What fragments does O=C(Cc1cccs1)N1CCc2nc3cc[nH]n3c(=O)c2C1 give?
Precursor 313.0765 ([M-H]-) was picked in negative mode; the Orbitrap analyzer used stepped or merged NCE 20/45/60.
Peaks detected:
<productMz>313.0754 189.0771 162.0663 160.0507 132.0561 132.0446 131.0368 41.9980</productMz>
<int>100 15 6 66 3 5 3 18</int>
<annotation>"C15H13N4O2S-" "C9H9N4O-" "C8H8N3O-" "C8H6N3O-" "C7H6N3-" "" "" "CNO-"</annotation>
